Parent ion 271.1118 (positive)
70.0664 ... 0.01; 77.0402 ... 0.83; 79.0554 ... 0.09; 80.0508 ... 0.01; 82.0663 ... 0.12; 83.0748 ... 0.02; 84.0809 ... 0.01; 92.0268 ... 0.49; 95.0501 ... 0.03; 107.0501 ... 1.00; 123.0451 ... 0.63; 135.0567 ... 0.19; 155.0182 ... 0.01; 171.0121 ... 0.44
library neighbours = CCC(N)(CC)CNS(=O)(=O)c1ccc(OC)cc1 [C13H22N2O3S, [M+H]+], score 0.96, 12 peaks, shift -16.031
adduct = [M+H]+
candidate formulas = C12H18N2O3S (+2.6 ppm), C17H15FO2 (-4.0 ppm), C8H18N2O8 (-6.6 ppm); 28 CHNOPSFCl formulas within 10 ppm
formula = C12H18N2O3S
precursor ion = C12H19N2O3S+
fragments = 107.0501 C7H7O+, 92.0268 C6H4O+, 77.0402 C6H5+
groups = methoxy, primary amine, sulfonamide, benzene ring, pyrrolidine
smiles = COc1ccc(S(=O)(=O)N2CCC(CN)C2)cc1
instrument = Bruker timsTOF Pro 2
collision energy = 40 eV
ccs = 162.5
